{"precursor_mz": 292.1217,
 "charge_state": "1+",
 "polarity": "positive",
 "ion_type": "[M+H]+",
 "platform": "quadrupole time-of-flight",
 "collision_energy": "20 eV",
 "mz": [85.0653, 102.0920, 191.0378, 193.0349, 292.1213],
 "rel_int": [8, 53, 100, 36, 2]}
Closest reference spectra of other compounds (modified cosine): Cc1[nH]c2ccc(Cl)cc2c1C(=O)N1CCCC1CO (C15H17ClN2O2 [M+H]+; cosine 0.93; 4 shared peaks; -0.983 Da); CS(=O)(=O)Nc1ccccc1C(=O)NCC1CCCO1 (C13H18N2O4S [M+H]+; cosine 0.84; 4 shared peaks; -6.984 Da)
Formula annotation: C15H18ClN3O
Annotated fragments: 191.0378 C10H8ClN2+; 102.0920 C5H12NO+; 85.0653 C5H9O+
Moieties: secondary amine, benzene ring, pyrazole, aryl chloride
Which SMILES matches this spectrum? Clc1ccc(-c2n[nH]cc2CNCC2CCCO2)cc1
